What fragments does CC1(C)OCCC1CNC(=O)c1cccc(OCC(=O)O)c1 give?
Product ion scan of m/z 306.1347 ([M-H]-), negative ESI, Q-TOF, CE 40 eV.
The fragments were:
[93.0334:84] = C6H5O-
[136.0410:89] = C7H6NO2-
[150.0581:32] = C8H8NO2-
[248.1286:1000] = C14H18NO3-
